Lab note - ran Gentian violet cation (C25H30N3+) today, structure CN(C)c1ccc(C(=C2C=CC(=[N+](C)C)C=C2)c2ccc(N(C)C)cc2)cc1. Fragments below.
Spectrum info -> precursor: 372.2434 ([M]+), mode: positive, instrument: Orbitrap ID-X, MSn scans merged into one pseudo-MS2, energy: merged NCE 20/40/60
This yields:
165.0700;5
191.0730;3
192.0808;5
208.1122;3 "C15H14N+"
235.1230;19 "C16H15N2+"
236.1308;10 "C16H16N2+"
237.0699;8
239.0855;19
251.1541;21 "C17H19N2+"
284.1435;3 "C21H18N+"
311.1544;3 "C22H19N2+"
312.1622;4 "C22H20N2+"
328.1934;6 "C23H24N2+"
340.1808;47
356.2119;100 "C24H26N3+"
372.2432;91 "C25H30N3+"
